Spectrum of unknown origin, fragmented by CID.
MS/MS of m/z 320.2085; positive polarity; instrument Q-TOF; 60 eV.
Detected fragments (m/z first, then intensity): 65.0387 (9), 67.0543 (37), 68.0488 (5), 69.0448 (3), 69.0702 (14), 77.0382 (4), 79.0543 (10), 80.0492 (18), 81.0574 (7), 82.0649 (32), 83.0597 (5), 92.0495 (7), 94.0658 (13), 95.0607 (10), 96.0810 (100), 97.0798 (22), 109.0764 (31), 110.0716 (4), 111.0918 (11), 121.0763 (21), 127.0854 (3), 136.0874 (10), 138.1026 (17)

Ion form [M+H]+; neutral M computed as 320.2085 - 1.0073 = 319.2012.
Candidates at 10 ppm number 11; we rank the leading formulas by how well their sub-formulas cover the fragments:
C16H25N5O2 +1.2 ppm, 94%
C14H24F3N5 +8.9 ppm, 94%
C13H26FN5O3 -2.3 ppm, 84%
C11H26ClN9 +3.9 ppm, 84%
Although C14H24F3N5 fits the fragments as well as C16H25N5O2 does, the formula is C16H25N5O2 (+1.2 ppm, RDBE 7).
Identify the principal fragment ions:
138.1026 C7H12N3+, loss of C9H14N2O2
121.0763 C7H9N2+, loss of C9H17N3O2
109.0764 C6H9N2+, loss of C10H17N3O2
96.0810 C6H10N+, loss of C10H16N4O2
82.0649 C5H8N+, loss of C11H18N4O2
80.0492 C5H6N+, loss of C11H20N4O2
67.0543 C5H7+, loss of C11H19N5O2
Interpreted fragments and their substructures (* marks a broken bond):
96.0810 *CNC1(*)CCCC1
82.0649 *NC1(*)CCCC1
80.0492 *NC1(*)CCCC1
67.0543 *C1(*)CCCC1
All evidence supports C16H25N5O2 with the connectivity CC(C)c1nc(CNC2(c3noc(C(C)C)n3)CCCC2)no1.
